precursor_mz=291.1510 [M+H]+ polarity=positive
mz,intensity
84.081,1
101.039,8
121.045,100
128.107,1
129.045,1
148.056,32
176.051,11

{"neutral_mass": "290.1431", "candidate_formulas": "C18H23ClO (-0.1 ppm), C16H19FN2O2 (+2.3 ppm), C9H16F2N8O (+7.6 ppm), C13H23FN2O2S (-9.3 ppm); 19 CHNOPSFCl formulas within 10 ppm", "formula": "C16H19FN2O2", "fragments": "176.051 C10H7FNO+, 148.056 C9H7FN+", "groups": "tertiary amine, benzene ring, morpholine, aryl fluoride", "name": "4-{[2-(3-fluorophenyl)-1,3-oxazol-4-yl]methyl}-3,3-dimethylmorpholine", "smiles": "c1oc(-c2cccc(F)c2)nc1CN1CCOCC1(C)C", "instrument": "Bruker timsTOF Pro 2", "collision_energy": "40 eV", "ccs": "167.4"}
